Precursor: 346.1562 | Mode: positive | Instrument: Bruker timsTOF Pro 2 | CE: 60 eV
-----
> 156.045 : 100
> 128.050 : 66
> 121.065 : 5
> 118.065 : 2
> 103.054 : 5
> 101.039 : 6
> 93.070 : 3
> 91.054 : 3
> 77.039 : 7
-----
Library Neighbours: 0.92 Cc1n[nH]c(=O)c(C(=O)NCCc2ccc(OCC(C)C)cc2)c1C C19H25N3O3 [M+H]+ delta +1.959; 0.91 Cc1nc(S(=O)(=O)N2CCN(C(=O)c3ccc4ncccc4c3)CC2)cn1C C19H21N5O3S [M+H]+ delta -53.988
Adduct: [M+H]+
Formula: C21H19N3O2
Fragments: 156.045 C10H6NO+; 128.050 C9H6N+; 103.054 C8H7+; 101.039 C8H5+; 77.039 C6H5+
Rdbe: 14
Smiles: O=C(NCC(=O)N1CCCc2ccccc21)c1cccc2cccnc12
